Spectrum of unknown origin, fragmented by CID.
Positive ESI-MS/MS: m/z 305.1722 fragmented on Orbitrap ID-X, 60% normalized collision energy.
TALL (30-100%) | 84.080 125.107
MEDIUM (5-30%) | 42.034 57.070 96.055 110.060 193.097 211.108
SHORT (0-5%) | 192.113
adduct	[M+H]+
neutral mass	304.1648
precursor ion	C14H21N6O2+
fragments	193.097 C10H13N2O2+, 125.107 C7H13N2+, 96.055 C4H6N3+, 57.070 C4H9+, 42.034 C2H4N+
diagnostic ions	57.070 = butyl cation
formula	C14H20N6O2
rdbe	8
groups	amide, pyrimidine
smiles	Cc1nc(C(C)(C)C)[nH]c(=O)c1C(=O)NC(C)c1ncn[nH]1
